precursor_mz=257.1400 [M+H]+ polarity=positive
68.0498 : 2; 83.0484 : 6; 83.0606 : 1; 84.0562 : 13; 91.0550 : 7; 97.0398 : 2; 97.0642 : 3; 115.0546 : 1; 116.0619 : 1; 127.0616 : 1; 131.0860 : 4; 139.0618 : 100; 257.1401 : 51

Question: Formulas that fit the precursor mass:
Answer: C6H18ClFN8 (+0.1 ppm), C14H16N4O (+1.2 ppm), C14H24S2 (+3.0 ppm), C9H16F4N4 (+6.3 ppm), C11H22F2O2S (+7.3 ppm); 14 CHNOPSFCl formulas within 10 ppm
Question: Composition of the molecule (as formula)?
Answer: C14H16N4O
Question: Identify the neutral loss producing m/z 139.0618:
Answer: C9H10
Question: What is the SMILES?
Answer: Cn1nncc1C(=O)N1CCC1Cc1ccccc1
Question: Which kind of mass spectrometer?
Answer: Bruker timsTOF Pro 2
Question: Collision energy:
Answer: 20/40/60 eV combined
Question: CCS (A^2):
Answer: 154.9
